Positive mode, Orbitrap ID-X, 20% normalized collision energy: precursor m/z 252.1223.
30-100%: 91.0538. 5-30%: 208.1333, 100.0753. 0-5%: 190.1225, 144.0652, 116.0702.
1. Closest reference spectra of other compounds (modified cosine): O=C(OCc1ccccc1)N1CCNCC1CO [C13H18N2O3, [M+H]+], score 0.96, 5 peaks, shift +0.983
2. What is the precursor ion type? [M+H]+
3. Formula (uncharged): C13H17NO4
4. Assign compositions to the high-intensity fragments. 208.1333 C12H18NO2+, 100.0753 C5H10NO+, 91.0538 C7H7+
5. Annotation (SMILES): O=C(OCc1ccccc1)N1CC(O)CC1CO
